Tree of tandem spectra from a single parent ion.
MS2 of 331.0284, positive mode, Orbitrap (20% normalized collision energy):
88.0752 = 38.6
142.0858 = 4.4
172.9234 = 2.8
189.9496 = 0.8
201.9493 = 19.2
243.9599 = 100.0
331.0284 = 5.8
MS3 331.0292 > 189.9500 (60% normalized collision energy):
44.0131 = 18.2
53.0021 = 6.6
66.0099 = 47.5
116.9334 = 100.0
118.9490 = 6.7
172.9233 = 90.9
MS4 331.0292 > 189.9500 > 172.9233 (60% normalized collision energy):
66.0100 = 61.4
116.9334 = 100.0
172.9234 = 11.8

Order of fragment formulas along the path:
C12H16BrN2O4+ -(C7H11NO2)-> C5H5BrNO2+ -(H3N)-> C5H2BrO2+
Adduct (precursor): [M+H]+. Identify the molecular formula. C12H15BrN2O4. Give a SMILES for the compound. O=C(NCCC(=O)N1CCOCC1)c1ccc(Br)o1. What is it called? 5-bromo-N-[3-(morpholin-4-yl)-3-oxopropyl]furan-2-carboxamide.
